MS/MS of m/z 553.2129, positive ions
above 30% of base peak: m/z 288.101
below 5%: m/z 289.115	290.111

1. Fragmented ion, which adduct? [2M+Na]+
2. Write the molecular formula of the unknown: C14H16FNO3
3. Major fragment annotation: 288.101 C14H16FNNaO3+
4. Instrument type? Bruker timsTOF Pro 2
5. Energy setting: 20 eV
6. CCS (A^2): 237.0
